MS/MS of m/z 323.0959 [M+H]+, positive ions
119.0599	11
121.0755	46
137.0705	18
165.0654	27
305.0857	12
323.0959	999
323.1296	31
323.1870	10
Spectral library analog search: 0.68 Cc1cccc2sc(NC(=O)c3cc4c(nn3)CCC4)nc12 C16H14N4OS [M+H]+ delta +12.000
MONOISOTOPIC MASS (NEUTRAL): 322.0888
Formula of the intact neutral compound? C17H14N4OS
Structure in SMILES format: O=C(Nc1nc(-c2ccccc2)cs1)c1cc(C2CC2)ncn1
Instrument: Orbitrap ID-X
CE: NCE 20%
